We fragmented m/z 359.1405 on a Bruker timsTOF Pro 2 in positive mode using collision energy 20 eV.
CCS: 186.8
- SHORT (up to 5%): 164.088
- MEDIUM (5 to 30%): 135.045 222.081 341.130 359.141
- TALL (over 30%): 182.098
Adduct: [M+H]+
Candidate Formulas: C19H19FN2O4 (+0.9 ppm), C20H15FN6 (-2.8 ppm), C18H24ClFO4 (-4.2 ppm), C17H27ClN2S2 (+7.8 ppm); 93 CHNOPSFCl formulas within 10 ppm
Formula: C19H19FN2O4
Smiles: O=C(O)c1cccc(CNC(=O)N2CCOC(c3ccc(F)cc3)C2)c1
